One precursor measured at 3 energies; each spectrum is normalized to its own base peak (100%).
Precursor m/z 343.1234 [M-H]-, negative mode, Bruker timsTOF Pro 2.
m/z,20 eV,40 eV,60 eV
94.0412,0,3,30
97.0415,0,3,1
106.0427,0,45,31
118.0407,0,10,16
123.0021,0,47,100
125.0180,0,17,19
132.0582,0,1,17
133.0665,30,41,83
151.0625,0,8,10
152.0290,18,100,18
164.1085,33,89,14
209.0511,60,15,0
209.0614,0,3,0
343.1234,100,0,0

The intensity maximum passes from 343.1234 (C17H19N4O2S-) at low energy to 123.0021 (C5H3N2S-) at high energy.
{"fragments": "209.0511 C8H9N4OS-; 164.1085 C10H14NO-; 152.0290 C6H6N3S-; 133.0665 C9H9O-; 125.0180 C5H5N2S-; 123.0021 C5H3N2S-", "formula": "C17H20N4O2S", "smiles": "CC(Cc1ccc(O)cc1)N(C)C(=O)NCc1cn2ccsc2n1"}
